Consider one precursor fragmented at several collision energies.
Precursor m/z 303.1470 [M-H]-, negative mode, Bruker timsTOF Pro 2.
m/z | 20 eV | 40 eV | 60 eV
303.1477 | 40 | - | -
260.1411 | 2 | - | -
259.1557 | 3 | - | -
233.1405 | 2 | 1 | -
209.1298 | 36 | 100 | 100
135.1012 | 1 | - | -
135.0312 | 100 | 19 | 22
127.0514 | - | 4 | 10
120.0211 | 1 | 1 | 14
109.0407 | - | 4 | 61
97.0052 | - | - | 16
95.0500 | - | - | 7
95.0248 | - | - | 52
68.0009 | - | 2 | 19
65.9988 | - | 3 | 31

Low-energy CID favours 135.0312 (C5H3N4O-), whereas high-energy CID favours 209.1298 (C11H17N2O2-).
Fragment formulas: 209.1298 C11H17N2O2-, 135.0312 C5H3N4O-, 127.0514 C5H7N2O2-, 109.0407 C5H5N2O-, 95.0248 C4H3N2O-, 68.0009 C2N2O-
So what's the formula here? C15H20N4O3
Structure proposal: CCC(OC1CCCCC1)c1nc(-c2cc(O)ncn2)no1
So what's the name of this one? 6-{5-[1-(cyclohexyloxy)propyl]-1,2,4-oxadiazol-3-yl}pyrimidin-4-ol
